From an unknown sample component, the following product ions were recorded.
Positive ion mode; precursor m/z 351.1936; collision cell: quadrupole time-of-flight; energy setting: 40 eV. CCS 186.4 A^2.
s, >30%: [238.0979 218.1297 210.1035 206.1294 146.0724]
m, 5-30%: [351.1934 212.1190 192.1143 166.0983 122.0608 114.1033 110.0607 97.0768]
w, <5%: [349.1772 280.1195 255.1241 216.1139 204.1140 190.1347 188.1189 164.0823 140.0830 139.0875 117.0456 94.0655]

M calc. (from [M+H]+): 351.1936 - 1.0073 = 350.1863 Da
We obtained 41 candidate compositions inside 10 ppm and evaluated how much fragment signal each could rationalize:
C11H24ClFN10 +1.5 ppm, 68%
C19H22N6O +2.3 ppm, 78%
C17H27N4O2P -2.4 ppm, 72%
The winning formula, C19H22N6O, shows a +2.3 ppm deviation and RDBE 12.
Proposed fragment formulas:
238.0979 C14H12N3O+, loss of C5H11N3
218.1297 C12H16N3O+, loss of C7H7N3
206.1294 C11H16N3O+, loss of C8H7N3
204.1140 C11H14N3O+, loss of C8H9N3
192.1143 C10H14N3O+, loss of C9H9N3
190.1347 C11H16N3+, loss of C8H7N3O
166.0983 C8H12N3O+, loss of C11H11N3
146.0724 C8H8N3+, loss of C11H15N3O
117.0456 C7H5N2+, loss of C12H18N4O
Compound: 6-{3-[6-hydroxy-2-(pyrrolidin-1-yl)pyrimidin-4-yl]pyrrolidin-1-yl}-2-methylpyridine-3-carbonitrile. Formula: C19H22N6O. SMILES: Cc1nc(N2CCC(c3cc(O)nc(N4CCCC4)n3)C2)ccc1C#N.
